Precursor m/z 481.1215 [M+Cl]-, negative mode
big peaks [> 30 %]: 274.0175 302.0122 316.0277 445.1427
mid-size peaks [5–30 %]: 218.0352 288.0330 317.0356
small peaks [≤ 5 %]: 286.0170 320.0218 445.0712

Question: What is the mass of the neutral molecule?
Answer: 446.1521
Question: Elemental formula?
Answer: C22H24ClFN4O3
Question: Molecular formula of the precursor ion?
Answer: C22H24Cl2FN4O3-
Question: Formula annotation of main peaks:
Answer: 445.1427 C22H23ClFN4O3-
Question: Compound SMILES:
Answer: COc1cc2ncnc(Nc3ccc(F)c(Cl)c3)c2cc1OCCCN1CCOCC1
Question: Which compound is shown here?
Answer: Gefitinib
Question: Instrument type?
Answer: Orbitrap ID-X
Question: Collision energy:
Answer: NCE 15/20/60 merged
